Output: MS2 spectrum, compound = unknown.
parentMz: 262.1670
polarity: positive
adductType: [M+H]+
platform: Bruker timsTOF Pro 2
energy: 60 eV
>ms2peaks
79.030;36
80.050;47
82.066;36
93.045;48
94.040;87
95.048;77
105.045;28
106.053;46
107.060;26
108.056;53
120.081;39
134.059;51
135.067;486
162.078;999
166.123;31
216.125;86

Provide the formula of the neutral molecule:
C13H19N5O
IHD?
7
Structural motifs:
methoxy, aniline nitrogen, pyrrolidine
Putative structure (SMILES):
COCC1(C)CCN(c2ccc3nc(C)nn3n2)C1
